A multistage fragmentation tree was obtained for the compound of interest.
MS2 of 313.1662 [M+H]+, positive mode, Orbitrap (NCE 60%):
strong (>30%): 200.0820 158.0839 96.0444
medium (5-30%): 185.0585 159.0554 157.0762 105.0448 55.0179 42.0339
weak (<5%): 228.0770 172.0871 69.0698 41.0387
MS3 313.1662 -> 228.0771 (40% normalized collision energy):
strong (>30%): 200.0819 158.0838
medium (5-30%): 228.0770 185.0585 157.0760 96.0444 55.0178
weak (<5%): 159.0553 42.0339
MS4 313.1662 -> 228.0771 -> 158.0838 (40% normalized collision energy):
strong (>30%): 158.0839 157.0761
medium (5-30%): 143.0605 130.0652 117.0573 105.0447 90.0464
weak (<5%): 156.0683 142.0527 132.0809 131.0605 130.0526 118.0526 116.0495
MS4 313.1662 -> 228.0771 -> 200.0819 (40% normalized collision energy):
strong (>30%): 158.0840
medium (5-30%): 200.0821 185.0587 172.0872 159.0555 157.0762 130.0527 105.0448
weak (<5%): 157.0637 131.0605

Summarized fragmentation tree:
C17H21N4O2+ -(C5H11N)-> C12H10N3O2+ -(CO)-> C11H10N3O+
{"formula": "C17H20N4O2", "smiles": "c1cncc(-c2nc(C)c(CC(=O)NC(C)C3CC3)c(=O)[nH]2)c1"}
